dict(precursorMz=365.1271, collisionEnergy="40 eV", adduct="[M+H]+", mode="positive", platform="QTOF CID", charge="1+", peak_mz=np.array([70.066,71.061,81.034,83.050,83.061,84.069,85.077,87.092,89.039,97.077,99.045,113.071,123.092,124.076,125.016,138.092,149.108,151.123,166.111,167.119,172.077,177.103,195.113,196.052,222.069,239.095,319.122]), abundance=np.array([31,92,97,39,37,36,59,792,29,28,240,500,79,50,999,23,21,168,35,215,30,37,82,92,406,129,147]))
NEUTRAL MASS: 364.1190
FORMULA: C18H21ClN2O4
FRAGMENTS: 222.069 C12H13ClNO+; 125.016 C7H6Cl+; 113.071 C5H9N2O+; 99.045 C5H7O2+; 87.092 C4H11N2+
GROUPS: carboxylic acid; amide; benzene ring; piperazine; aryl chloride
SMILES: C(C(=O)N1CCN(C(=O)C2(C(=O)O)CCC2)CC1)c1cccc(Cl)c1
